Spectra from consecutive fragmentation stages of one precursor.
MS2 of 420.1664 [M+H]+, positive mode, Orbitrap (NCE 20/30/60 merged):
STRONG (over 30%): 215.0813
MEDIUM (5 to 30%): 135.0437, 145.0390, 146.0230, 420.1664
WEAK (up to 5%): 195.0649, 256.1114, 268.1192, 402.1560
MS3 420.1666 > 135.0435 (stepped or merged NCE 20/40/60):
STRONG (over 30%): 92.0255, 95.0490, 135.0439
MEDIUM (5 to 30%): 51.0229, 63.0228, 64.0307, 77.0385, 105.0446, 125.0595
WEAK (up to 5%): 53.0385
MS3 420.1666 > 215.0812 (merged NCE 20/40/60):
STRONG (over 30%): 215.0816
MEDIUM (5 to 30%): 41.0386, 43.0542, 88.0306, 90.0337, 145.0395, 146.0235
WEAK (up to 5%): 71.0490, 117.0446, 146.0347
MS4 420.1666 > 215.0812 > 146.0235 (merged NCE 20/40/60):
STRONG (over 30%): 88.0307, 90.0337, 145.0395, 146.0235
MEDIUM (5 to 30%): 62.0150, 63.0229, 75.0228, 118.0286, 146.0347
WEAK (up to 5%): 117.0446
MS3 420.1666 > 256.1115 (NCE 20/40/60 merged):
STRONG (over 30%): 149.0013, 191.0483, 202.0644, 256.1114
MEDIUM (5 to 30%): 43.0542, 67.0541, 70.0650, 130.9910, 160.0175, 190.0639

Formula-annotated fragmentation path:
C22H22N5O4+ -(C10H11N3O2)-> C12H11N2O2+ -(C4H7N)-> C8H4NO2+
Based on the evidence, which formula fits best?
C22H21N5O4
Annotated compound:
N-{[5-(4-METHOXYPHENYL)-1,2,4-OXADIAZOL-3-YL]METHYL}-4-[5-(PROPAN-2-YL)-1,2,4-OXADIAZOL-3-YL]BENZAMIDE
Suggested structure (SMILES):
COc1ccc(-c2nc(CNC(=O)c3ccc(-c4noc(C(C)C)n4)cc3)no2)cc1
